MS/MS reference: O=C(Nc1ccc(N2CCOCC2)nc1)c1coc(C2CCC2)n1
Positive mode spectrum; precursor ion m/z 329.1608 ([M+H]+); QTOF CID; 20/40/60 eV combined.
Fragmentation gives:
strong (>30%): 162.0668 301.1299 329.1615
medium (5-30%): 96.0445 119.0243 122.0240 160.0509 206.0929 257.1037
weak (<5%): 150.0558 178.0978 188.0825
Collision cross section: 188.0
